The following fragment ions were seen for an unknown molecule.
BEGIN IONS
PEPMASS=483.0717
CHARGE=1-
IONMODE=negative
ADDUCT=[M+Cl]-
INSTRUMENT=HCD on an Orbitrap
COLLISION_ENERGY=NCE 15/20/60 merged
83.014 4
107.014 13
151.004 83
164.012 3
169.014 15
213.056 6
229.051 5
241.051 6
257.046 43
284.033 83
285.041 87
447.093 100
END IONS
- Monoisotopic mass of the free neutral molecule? 448.1006
- Any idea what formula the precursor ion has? C21H20ClO11-
- Formula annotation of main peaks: 447.093 C21H19O11-, 285.041 C15H9O6-, 284.033 C15H8O6-
- m/z 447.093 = C21H19O11-
- Which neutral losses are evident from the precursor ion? ClH (hydrogen chloride) to 447.093
- Diagnostic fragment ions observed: 151.004 = flavonoid A-ring RDA ion (1,3A-)
- Deduce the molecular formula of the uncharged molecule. C21H20O11
- Number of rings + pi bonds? 12
- What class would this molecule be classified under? Phenylpropanoids and polyketides > Flavonoids > Flavonoid glycosides
- NP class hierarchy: Shikimates and Phenylpropanoids; Flavonoids; Flavonols
- Functional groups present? phenol, alcohol, glycoside, benzene ring
- Output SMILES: O=c1c(O)c(-c2ccc(O)cc2)oc2cc(OC3OC(CO)C(O)C(O)C3O)cc(O)c12
